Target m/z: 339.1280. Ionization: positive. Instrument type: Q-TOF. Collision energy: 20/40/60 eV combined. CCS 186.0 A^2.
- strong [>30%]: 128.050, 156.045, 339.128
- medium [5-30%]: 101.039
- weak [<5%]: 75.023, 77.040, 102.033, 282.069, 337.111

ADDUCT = [M+H]+
FORMULA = C18H18N4OS
SMILES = O=C(Nc1nc(C2CCNCC2)cs1)c1ccc2cccnc2c1
